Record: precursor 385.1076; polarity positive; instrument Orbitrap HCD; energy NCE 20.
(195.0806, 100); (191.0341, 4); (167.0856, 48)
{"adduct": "[M+H]+", "candidate_formulas": "C24H16O5 (+1.4 ppm), C12H11F3N10O2 (-4.0 ppm), C11H18ClF5N4O3 (+4.1 ppm), C14H14F6N4O2 (-4.6 ppm); 84 CHNOPSFCl formulas within 5 ppm", "formula": "C24H16O5", "fragments": "195.0806 C14H11O+; 191.0341 C10H7O4+; 167.0856 C13H11+", "smiles": "O=C(OC(C(=O)c1ccccc1)c1ccccc1)c1cc2ccccc2oc1=O"}
